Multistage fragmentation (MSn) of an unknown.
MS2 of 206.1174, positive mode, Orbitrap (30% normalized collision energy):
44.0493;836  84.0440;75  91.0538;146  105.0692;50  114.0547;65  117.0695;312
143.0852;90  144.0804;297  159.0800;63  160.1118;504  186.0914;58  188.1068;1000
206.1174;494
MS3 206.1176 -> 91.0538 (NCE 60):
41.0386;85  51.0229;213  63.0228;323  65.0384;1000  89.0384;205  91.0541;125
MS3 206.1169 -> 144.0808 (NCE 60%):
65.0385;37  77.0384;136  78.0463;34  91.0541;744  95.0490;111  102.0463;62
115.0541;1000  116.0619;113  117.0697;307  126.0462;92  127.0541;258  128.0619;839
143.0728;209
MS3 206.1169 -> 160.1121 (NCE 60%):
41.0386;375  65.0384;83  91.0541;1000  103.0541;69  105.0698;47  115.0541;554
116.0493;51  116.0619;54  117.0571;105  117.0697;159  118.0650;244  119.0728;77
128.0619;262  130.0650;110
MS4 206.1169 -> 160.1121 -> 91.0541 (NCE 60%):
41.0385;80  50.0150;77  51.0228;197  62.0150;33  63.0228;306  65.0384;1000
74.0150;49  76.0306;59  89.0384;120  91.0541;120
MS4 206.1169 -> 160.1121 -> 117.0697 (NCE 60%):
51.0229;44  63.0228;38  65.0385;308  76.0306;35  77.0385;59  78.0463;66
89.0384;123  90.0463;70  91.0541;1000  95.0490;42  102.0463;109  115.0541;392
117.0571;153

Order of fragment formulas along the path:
C12H16NO2+ -(C5H9NO2)-> C7H7+
C12H16NO2+ -(C2H6O2)-> C10H10N+
C12H16NO2+ -(CH2O2)-> C11H14N+ -(C4H7N)-> C7H7+
C12H16NO2+ -(CH2O2)-> C11H14N+ -(C2H5N)-> C9H9+
Which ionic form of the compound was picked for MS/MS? [M+H]+. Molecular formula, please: C12H15NO2. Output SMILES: O=C(O)C1CNCC(c2ccccc2)C1.
